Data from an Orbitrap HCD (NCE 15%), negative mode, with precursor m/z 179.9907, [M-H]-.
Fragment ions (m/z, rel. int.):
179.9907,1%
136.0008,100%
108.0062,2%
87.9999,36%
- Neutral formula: C5H2F3NO3
- Structure, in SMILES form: c1nc(C(=O)O)c(C(F)(F)F)o1
